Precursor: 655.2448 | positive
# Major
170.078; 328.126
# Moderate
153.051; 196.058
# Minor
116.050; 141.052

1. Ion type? [2M+H]+
2. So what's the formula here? C18H15F2N3O
3. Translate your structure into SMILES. C1Cc2c(F)ccc(F)c2CN1C(=O)NCc1cccc(C#N)c1
4. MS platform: Bruker timsTOF Pro 2
5. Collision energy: stepped 20/40/60 eV
6. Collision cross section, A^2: 233.0
